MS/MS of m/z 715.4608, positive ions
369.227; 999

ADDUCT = [2M+Na]+
FORMULA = C19H30N4O2
FRAGMENTS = 369.227 C19H30N4NaO2+
INSTRUMENT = Bruker timsTOF Pro 2
COLLISION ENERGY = 60 eV
CCS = 275.5
